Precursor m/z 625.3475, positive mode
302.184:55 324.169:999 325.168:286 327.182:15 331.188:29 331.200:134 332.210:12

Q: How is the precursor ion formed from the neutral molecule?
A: [2M+Na]+
Q: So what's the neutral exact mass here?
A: 301.1790
Q: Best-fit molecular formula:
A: C17H23N3O2
Q: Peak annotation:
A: 324.169 C17H23N3NaO2+
Q: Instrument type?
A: Bruker timsTOF Pro 2
Q: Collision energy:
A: 20 eV
Q: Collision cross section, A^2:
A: 243.0
